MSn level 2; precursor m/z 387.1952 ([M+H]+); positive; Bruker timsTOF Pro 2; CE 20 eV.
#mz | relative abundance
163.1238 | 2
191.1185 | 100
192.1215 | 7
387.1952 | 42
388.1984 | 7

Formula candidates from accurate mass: C21H27ClN4O (+1.5 ppm), C16H32FO7P (+2.5 ppm), C11H25ClF2N10O (+2.5 ppm); 84 CHNOPSFCl formulas within 10 ppm
State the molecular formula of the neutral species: C21H27ClN4O
Fragmentation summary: 191.1185 C11H15N2O+
double_bond_equivalents: 10
Inferred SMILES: C1CC1c1c(C(=O)NC2CCN(c3ccc(Cl)cc3)C2)cnn1CC(C)C
Common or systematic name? N-[1-(4-chlorophenyl)pyrrolidin-3-yl]-5-cyclopropyl-1-(2-methylpropyl)-1H-pyrazole-4-carboxamide
